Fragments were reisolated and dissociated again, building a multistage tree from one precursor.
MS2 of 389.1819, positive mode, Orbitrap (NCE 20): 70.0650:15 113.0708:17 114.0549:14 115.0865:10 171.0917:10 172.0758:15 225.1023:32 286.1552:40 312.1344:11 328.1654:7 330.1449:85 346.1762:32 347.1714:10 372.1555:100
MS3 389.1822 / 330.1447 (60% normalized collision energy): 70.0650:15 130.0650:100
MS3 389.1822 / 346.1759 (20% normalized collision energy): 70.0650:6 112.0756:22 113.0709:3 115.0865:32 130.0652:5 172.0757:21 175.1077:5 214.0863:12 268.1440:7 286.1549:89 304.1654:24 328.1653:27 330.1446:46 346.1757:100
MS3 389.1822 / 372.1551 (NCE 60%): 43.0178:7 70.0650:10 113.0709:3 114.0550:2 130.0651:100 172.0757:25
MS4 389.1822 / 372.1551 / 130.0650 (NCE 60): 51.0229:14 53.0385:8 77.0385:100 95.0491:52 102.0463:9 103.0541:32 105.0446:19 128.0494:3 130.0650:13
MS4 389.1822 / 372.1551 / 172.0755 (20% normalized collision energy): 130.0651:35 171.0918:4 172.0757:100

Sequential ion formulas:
C19H25N4O5+, minus C2H5NO gives C17H20N3O4+
C19H25N4O5+, minus CHNO gives C18H24N3O4+
C19H25N4O5+, minus H3N gives C19H22N3O5+, minus C10H14N2O5 gives C9H8N+
C19H25N4O5+, minus H3N gives C19H22N3O5+, minus C8H12N2O4 gives C11H10NO+
So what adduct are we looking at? [M+H]+
From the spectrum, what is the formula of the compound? C19H24N4O5
Elucidated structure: CC(=O)c1cn(CCC(=O)NC(CCCNC(N)=O)C(=O)O)c2ccccc12
